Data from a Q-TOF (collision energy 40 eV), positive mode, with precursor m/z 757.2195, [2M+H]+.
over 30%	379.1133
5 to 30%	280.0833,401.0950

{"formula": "C16H13F3N6O2"}
